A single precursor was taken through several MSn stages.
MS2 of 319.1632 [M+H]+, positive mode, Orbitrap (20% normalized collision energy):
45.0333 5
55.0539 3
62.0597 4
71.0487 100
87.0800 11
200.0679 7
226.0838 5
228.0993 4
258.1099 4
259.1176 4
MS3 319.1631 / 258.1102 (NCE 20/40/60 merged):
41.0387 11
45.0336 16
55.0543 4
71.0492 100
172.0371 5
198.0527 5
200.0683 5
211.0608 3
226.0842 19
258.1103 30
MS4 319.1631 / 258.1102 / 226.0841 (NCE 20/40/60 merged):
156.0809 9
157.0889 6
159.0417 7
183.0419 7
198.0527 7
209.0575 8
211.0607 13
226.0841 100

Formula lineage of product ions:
C15H22F3N2O2+, minus C2H7NO gives C13H15F3NO+, minus CH4O gives C12H11F3N+
- Assigned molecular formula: C15H21F3N2O2
- Propose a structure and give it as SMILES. COCCCCC(=NOCCN)c1ccc(C(F)(F)F)cc1
- What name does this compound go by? fluvoxamine
